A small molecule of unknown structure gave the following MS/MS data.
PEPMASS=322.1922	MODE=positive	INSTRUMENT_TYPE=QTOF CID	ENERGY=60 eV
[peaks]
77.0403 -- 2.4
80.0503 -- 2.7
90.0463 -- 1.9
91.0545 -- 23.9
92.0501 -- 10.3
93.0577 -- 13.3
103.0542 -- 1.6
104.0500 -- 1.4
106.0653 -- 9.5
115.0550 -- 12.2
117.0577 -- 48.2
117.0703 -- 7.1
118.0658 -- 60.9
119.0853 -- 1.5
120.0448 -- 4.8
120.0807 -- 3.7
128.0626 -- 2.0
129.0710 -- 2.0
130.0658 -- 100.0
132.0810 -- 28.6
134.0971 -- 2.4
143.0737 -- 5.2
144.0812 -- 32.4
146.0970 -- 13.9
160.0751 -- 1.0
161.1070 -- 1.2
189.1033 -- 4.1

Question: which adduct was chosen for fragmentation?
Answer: [M+H]+
Question: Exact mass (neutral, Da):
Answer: 321.1841
Question: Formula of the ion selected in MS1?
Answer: C20H24N3O+
Question: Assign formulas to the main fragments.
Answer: 144.0812 C10H10N+, 132.0810 C9H10N+, 130.0658 C9H8N+, 118.0658 C8H8N+, 117.0577 C8H7N+
Question: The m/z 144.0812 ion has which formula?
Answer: C10H10N+
Question: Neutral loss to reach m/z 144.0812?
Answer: C10H14N2O
Question: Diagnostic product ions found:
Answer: 91.0545 = benzyl/tropylium
Question: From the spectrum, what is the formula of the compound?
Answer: C20H23N3O
Question: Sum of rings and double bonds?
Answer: 11
Question: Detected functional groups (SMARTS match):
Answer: urea, benzene ring, pyridine, pyrrolidine
Question: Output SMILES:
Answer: O=C(NC1CC1c1ccccc1)N1CCC(Cc2ccncc2)C1
